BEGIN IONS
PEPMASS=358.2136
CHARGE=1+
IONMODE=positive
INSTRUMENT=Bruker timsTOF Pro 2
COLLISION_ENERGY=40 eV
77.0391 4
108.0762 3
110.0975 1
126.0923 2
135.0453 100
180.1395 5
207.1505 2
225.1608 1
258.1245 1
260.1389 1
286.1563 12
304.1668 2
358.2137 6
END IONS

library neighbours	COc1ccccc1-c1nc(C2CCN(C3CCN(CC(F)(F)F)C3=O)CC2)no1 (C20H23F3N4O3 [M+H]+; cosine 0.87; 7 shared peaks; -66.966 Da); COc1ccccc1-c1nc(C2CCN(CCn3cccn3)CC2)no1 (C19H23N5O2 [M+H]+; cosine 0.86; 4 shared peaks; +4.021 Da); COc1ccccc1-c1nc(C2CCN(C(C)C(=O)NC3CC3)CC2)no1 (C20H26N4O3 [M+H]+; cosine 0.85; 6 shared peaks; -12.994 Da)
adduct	[M+H]+
candidate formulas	C20H27N3O3 (+3.0 ppm), C17H31N3O3S (-6.4 ppm), C17H29ClFN5 (-9.0 ppm), C14H32ClN3O5 (+9.2 ppm); 41 CHNOPSFCl formulas within 10 ppm
formula	C20H27N3O3
precursor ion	C20H28N3O3+
fragments	286.1563 C16H20N3O2+, 180.1395 C11H18NO+, 77.0391 C6H5+
groups	methoxy, tertiary amine, benzene ring, piperidine
smiles	COc1ccccc1-c1nc(C2CCN(CCOC3CCC3)CC2)no1
